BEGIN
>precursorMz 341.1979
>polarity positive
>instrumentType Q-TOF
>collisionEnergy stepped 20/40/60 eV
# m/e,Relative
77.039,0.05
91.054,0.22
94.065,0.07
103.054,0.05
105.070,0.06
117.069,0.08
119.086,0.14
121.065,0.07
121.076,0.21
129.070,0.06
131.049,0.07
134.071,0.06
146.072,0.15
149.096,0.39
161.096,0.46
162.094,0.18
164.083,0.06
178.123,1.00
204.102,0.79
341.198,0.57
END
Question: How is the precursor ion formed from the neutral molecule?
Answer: [M+H]+
Question: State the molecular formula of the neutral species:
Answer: C19H24N4O2
Question: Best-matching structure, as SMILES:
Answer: COc1cccc2c1CCN(C(=O)NC1CCc3[nH]ncc3C1)CC2
